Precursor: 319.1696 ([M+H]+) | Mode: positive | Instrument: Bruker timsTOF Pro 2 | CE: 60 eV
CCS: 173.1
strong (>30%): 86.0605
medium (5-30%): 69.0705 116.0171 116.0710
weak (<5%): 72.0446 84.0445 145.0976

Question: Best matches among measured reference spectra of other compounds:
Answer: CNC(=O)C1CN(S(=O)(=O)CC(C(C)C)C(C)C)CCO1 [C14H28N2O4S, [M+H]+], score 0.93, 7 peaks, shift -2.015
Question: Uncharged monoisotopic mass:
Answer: 318.1613
Question: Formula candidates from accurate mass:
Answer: C14H26N2O4S (+3.1 ppm), C17H23ClN4 (+3.8 ppm), C14H26F4OS (-5.4 ppm), C14H27ClN4S (-6.8 ppm); 32 CHNOPSFCl formulas within 10 ppm
Question: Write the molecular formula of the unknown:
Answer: C14H26N2O4S
Question: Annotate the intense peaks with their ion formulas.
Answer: 116.0710 C5H10NO2+, 116.0171 C4H6NOS+, 86.0605 C4H8NO+, 84.0445 C4H6NO+, 69.0705 C5H9+
Question: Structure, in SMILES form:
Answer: C1(S(=O)(=O)N2CCOC(C(=O)NC)C2)CC(C)CC(C)C1
